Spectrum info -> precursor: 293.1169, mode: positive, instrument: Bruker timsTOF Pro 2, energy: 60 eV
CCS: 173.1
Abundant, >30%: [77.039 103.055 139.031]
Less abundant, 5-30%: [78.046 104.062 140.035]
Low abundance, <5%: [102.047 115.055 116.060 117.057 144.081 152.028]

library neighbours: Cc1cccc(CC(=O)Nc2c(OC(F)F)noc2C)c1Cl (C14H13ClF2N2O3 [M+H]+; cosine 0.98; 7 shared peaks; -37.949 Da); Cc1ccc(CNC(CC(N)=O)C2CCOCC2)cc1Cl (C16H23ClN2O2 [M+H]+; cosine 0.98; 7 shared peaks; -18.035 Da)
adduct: [M+H]+
candidate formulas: C6H19Cl2FN8 (+0.8 ppm), C14H17ClN4O (+1.8 ppm), C8H19ClF2N4O3 (-6.0 ppm), C15H20N2S2 (+9.7 ppm); 41 CHNOPSFCl formulas within 10 ppm
formula: C14H17ClN4O
diagnostic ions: 77.039 = phenyl
rdbe: 8
groups: amide, benzene ring, pyrazole, aryl chloride
smiles: CNC(=O)Cn1cc(NCc2ccc(Cl)cc2C)cn1
name: 2-(4-{[(4-chloro-2-methylphenyl)methyl]amino}-1H-pyrazol-1-yl)-N-methylacetamide
